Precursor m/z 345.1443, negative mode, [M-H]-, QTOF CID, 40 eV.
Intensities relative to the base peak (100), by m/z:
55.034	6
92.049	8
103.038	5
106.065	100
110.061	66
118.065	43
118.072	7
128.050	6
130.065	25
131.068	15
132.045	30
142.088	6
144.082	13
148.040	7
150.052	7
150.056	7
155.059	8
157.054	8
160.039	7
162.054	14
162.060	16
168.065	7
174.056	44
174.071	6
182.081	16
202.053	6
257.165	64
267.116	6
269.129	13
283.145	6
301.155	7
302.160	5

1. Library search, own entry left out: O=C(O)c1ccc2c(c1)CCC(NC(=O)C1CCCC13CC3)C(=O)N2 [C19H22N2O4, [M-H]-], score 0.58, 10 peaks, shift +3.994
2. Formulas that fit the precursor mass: C21H27ClS (-1.8 ppm), C18H22N2O5 (-3.7 ppm), C12H28Cl2N4O3 (-6.6 ppm); 66 CHNOPSFCl formulas within 10 ppm
3. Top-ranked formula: C18H22N2O5
4. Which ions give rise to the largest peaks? 257.165 C16H21N2O-, 174.056 C10H8NO2-, 118.065 C8H8N-, 110.061 C6H8NO-, 106.065 C7H8N-
5. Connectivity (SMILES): C1CC(NC(=O)C2(CCOC)CC2)C(=O)Nc2ccc(C(=O)O)cc21
